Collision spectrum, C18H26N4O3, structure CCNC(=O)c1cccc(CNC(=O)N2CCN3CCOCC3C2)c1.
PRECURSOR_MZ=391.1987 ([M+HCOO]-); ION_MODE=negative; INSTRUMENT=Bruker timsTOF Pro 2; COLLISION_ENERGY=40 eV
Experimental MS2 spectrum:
{"mz": [104.0506, 175.0877, 203.0828, 345.1926],
 "intensity": [12, 57, 100, 13],
 "ion": ["C7H6N-", "C10H11N2O-", "C11H11N2O2-", "C18H25N4O3-"]}
